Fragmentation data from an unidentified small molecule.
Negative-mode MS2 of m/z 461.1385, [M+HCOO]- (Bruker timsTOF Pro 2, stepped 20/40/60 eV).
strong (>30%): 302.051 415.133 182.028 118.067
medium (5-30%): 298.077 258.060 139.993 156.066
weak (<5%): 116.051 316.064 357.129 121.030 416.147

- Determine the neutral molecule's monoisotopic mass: 416.1406
- Which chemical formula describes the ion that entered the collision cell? C22H25N2O7S-
- Key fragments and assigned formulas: 415.133 C21H23N2O5S-; 302.051 C15H12NO4S-; 298.077 C13H16NO5S-; 258.060 C14H12NO2S-; 182.028 C8H8NO2S-; 156.066 C7H10NO3-; 139.993 C6H4O2S-; 118.067 C8H8N-
- Ion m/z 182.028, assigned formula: C8H8NO2S-
- Losses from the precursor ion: CH2O2 (formic acid from the adduct) to 415.133
- Candidate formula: C21H24N2O5S
- Calc. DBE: 11
- Which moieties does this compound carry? ester; amide; aniline nitrogen; sulfonamide; benzene ring
- Inferred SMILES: CC(C)CNC(=O)COC(=O)c1cccc(S(=O)(=O)N2CCc3ccccc32)c1
